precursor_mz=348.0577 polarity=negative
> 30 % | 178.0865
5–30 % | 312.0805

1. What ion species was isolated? [M-H]-
2. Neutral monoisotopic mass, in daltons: 349.0652
3. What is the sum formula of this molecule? C16H16ClN3O2S
4. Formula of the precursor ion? C16H15ClN3O2S-
5. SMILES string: CCCOc1ccc(C(=O)NC(=S)Nc2cccnc2Cl)cc1
6. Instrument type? Orbitrap ID-X
7. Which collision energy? NCE 15
